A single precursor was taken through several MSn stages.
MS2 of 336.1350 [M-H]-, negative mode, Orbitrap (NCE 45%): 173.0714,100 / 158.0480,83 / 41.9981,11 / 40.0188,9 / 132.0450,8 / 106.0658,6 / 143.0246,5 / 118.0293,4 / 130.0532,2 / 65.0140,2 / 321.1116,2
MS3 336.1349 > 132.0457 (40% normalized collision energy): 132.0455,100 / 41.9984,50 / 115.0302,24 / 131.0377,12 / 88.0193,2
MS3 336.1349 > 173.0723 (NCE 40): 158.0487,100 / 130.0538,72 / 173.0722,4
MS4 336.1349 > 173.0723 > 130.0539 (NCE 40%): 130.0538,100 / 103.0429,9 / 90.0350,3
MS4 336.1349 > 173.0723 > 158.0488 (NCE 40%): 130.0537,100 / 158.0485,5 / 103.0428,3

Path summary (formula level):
C19H18N3O3- -(C11H12N2O2)-> C8H6NO-
C19H18N3O3- -(C9H9NO2)-> C10H9N2O- -(C2H3O)-> C8H6N2-
C19H18N3O3- -(C9H9NO2)-> C10H9N2O- -(CH3)-> C9H6N2O-
{"formula": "C19H19N3O3", "smiles": "COc1cccc(-c2cc(C(=O)Nc3cc(CO)ccc3C)[nH]n2)c1"}
